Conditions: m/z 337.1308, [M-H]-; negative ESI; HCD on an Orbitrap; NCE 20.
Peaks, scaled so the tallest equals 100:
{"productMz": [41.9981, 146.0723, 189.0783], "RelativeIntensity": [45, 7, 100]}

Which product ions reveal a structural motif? 41.9981 = cyanate. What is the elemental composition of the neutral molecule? C18H18N4O3. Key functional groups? carboxylic acid, amide, benzene ring, pyrazole, pyrimidine. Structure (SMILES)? Cc1cc(C)n2ncc(C(=O)NCC(C(=O)O)c3ccccc3)c2n1. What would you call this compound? 3-({5,7-dimethylpyrazolo[1,5-a]pyrimidin-3-yl}formamido)-2-phenylpropanoic acid.
